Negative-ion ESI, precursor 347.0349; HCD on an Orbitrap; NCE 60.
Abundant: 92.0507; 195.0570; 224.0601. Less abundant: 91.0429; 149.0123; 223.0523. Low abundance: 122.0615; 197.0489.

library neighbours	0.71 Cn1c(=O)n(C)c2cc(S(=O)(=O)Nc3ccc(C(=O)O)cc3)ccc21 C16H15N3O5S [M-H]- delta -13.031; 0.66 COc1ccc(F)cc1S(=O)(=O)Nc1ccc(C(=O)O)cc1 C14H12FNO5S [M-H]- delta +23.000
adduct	[M-H]-
formula	C15H12N2O6S
smiles	Cn1c(=O)oc2cc(S(=O)(=O)Nc3ccccc3C(=O)O)ccc21
